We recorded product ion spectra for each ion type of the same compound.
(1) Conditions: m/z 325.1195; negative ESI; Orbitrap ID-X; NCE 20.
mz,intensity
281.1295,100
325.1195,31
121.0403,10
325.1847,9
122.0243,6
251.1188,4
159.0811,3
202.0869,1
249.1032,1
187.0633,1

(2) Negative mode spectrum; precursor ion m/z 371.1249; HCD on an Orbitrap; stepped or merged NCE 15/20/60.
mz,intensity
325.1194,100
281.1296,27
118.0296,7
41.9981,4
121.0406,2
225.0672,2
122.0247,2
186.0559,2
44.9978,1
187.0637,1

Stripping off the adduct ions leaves 326.1268 from 325.1195 as [M-H]-, 326.1267 from 371.1249 as [M+HCOO]-.
Q: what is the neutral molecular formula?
C18H18N2O4
Annotated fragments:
from the [M+HCOO]- precursor, 325.1194 C18H17N2O4-, 281.1296 C17H17N2O2-, 118.0296 C7H4NO-, 41.9981 CNO-
Molecular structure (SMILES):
COc1ccc(C(NC(=O)c2cc(C(=O)O)ccn2)C2CC2)cc1
